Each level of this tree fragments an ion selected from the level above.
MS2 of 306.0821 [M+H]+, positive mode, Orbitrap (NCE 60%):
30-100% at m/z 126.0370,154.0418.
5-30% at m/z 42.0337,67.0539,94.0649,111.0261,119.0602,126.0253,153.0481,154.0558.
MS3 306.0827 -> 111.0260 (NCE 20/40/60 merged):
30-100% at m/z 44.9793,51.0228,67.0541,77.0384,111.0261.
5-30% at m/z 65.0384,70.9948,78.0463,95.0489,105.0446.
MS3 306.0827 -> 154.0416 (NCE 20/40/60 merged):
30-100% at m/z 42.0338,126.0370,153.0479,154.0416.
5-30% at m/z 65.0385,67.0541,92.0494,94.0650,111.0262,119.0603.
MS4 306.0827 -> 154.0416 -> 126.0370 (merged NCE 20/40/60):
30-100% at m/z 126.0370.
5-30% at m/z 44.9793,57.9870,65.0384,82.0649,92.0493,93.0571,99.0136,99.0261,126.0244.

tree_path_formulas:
C15H17ClN3S+ -(C7H8N2S)-> C8H9ClN+
What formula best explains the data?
C15H16ClN3S
Structural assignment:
C(C)(=NNc1nc2c(s1)CCCC2)c1ccc(Cl)cc1
